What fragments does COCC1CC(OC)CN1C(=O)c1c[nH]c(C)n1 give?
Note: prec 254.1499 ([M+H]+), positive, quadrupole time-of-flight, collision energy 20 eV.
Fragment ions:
82.065	6	C5H8N+
109.040	37	C5H5N2O+
114.092	36	C6H12NO+
146.118	100	C7H16NO2+
182.092	4	C8H12N3O2+
190.097	4	C10H12N3O+
222.124	54	C11H16N3O2+
254.150	67	C12H20N3O3+
CCS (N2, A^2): 155.7
